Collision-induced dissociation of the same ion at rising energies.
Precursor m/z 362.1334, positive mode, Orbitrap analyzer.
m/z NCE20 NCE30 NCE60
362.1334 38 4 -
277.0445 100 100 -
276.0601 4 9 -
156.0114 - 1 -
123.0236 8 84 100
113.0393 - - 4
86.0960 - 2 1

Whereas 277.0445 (C13H10FN2O2S+) is the most intense fragment under gentle conditions, 123.0236 (C7H4FO+) prevails under harsh ones.
1. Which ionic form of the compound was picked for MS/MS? [M+H]+
2. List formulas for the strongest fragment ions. 277.0445 C13H10FN2O2S+; 123.0236 C7H4FO+
3. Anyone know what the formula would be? C18H20FN3O2S
4. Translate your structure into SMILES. O=C(CCc1csc(NC(=O)c2ccc(F)cc2)n1)NC1CCCC1
